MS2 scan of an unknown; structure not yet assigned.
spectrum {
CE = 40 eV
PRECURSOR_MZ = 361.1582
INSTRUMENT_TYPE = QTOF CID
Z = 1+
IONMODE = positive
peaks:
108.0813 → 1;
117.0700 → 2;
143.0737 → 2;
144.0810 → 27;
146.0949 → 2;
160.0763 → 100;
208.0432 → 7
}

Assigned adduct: [M+H]+. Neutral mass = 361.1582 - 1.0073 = 360.1509 Da.
Taking C19H24N2O3S from the 84 candidates at 10 ppm (+0.4 ppm error, RDBE 9).
Annotated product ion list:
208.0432 C10H10NO2S+, loss of C9H15NO
144.0810 C10H10N+, loss of C9H15NO3S
For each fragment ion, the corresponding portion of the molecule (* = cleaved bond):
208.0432 *S(=O)(=O)c1c(C)n(C)c2ccccc12
144.0810 *c1c(C)n(C)c2ccccc12
Verdict: 3-({1-cyclopropyl-5-oxa-2-azaspiro[3.4]octan-2-yl}sulfonyl)-1,2-dimethyl-1H-indole, formula C19H24N2O3S, SMILES Cc1c(S(=O)(=O)N2CC3(CCCO3)C2C2CC2)c2ccccc2n1C.
